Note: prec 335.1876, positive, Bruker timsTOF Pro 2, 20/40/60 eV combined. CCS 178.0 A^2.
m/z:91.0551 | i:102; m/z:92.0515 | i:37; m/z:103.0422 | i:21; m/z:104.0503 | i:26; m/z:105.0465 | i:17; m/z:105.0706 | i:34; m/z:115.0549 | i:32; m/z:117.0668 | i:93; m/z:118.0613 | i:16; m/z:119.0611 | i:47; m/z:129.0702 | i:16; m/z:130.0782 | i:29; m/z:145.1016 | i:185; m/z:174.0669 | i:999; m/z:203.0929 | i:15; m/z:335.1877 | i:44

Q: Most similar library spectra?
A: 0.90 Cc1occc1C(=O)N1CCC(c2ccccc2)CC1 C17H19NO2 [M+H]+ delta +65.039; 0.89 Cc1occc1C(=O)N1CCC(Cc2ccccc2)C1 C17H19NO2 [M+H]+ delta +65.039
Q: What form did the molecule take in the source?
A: [M+H]+
Q: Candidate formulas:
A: C20H22N4O (+2.9 ppm), C9H24F2N6O5 (+8.1 ppm), C14H27ClN4O3 (+9.4 ppm); 31 CHNOPSFCl formulas within 10 ppm
Q: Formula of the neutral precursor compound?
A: C20H22N4O
Q: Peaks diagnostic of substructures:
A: 91.0551 = benzyl/tropylium
Q: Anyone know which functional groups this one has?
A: amide; benzene ring; pyrazole
Q: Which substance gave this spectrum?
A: N-[(1-benzylcyclopropyl)methyl]-1-methyl-5-(1H-pyrrol-1-yl)-1H-pyrazole-4-carboxamide
Q: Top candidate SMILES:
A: n1cc(C(=O)NCC2(Cc3ccccc3)CC2)c(-n2cccc2)n1C
